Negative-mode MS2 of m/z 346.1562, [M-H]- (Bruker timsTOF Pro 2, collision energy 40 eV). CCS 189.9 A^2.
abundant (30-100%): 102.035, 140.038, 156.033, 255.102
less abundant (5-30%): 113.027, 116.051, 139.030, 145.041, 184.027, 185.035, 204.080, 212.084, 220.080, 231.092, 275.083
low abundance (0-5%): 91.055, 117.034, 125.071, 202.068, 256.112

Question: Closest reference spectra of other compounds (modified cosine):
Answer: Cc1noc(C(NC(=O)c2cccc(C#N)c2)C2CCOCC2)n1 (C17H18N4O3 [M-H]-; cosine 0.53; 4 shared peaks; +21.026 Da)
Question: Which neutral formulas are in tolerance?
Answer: C21H21N3O2 (+0.3 ppm), C11H19F2N9O2 (+1.4 ppm), C18H25ClF3N (+2.1 ppm), C13H28ClF2N3OS (+7.2 ppm), C17H17N9 (+8.0 ppm); 50 CHNOPSFCl formulas within 10 ppm
Question: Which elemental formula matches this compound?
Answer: C21H21N3O2
Question: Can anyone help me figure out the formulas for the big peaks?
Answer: 275.083 C17H11N2O2-, 255.102 C14H13N3O2-, 212.084 C12H10N3O-, 156.033 C9H4N2O-, 140.038 C9H4N2-, 139.030 C9H3N2-, 116.051 C8H6N-, 102.035 C7H4N-
Question: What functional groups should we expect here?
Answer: amide; nitrile; benzene ring; pyrrolidine
Question: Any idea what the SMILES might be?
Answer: N#Cc1cccc(C(=O)NC(Cc2ccccc2)C(=O)N2CCCC2)c1
